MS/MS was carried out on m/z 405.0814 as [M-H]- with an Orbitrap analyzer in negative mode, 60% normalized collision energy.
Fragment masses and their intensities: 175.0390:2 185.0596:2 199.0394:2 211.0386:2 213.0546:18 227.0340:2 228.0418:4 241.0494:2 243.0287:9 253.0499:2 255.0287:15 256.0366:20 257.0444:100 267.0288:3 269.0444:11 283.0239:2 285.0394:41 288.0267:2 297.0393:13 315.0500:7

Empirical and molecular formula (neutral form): C19H18O10. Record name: Neolancerin. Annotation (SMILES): C(O)C1OC(c2c(O)cc3oc4ccc(O)cc4c(=O)c3c2O)C(O)C(O)C1O.
